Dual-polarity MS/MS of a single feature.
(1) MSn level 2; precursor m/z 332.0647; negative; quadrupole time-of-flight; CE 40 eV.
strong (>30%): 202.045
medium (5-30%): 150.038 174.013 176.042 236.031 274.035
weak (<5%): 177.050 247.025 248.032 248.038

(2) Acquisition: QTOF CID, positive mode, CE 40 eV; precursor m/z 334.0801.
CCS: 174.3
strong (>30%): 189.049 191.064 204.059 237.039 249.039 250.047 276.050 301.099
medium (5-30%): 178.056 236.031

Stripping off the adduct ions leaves 333.0720 from 332.0647 as [M-H]-, 333.0728 from 334.0801 as [M+H]+.
1. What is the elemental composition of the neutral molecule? C14H15N5OS2
2. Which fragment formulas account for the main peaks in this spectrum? from the [M-H]- precursor, 248.032 C11H10N3S2-; 236.031 C10H10N3S2-; 202.045 C10H8N3S-; 176.042 C9H8N2S-; 174.013 C8H4N3S-
3. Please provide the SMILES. Cc1nnc(CSc2nc(N)c3c4c(sc3n2)CCCC4)o1
